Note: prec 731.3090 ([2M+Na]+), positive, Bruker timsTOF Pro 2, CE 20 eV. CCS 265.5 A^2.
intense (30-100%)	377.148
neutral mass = 354.1580
formula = C20H22N2O4
precursor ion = C40H44N4NaO8+
fragments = 377.148 C20H22N2NaO4+
rdbe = 11
